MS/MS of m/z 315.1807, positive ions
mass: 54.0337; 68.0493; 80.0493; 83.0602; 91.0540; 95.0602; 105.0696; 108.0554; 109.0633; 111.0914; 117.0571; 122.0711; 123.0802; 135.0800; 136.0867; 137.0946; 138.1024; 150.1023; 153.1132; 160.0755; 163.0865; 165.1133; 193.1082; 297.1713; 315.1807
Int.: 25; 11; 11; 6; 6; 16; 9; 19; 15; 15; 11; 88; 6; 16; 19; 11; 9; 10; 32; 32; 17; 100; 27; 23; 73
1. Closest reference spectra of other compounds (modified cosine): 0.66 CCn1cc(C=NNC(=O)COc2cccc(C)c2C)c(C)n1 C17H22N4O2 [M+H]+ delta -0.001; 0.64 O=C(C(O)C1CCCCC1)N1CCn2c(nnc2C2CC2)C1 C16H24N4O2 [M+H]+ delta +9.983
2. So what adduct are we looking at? [M+H]+
3. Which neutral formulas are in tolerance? C12H23ClN8 (0.0 ppm), C10H19FN10O (+2.2 ppm), C17H22N4O2 (-2.7 ppm), C10H27FN6S2 (+3.7 ppm), C11H27ClN4O4 (+4.3 ppm); 16 CHNOPSFCl formulas within 5 ppm
4. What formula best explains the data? C17H22N4O2
5. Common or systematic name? 2-(3,5-dimethylphenoxy)-N'-[(E)-(1-ethyl-5-methyl-1H-pyrazol-4-yl)methylidene]acetohydrazide
6. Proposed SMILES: CCn1ncc(C=NNC(=O)COc2cc(C)cc(C)c2)c1C
7. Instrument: Orbitrap ID-X, MSn scans merged into one pseudo-MS2
8. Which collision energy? merged NCE 20/30/40/60
